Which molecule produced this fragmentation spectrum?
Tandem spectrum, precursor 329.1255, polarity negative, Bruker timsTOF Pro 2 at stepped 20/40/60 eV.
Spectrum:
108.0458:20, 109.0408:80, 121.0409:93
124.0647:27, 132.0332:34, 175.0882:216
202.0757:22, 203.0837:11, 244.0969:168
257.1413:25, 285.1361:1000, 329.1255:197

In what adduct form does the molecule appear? [M-H]-. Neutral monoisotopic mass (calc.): 330.1328. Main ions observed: 285.1361 C15H17N4O2-; 175.0882 C10H11N2O-; 132.0332 C7H4N2O-; 121.0409 C6H5N2O-; 109.0408 C5H5N2O-. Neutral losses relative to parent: CO2 (carbon dioxide) to 285.1361. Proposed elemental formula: C16H18N4O4. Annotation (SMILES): CC(C)C(NC(=O)c1ccc(C(=O)O)cn1)c1nc(C2CC2)no1.
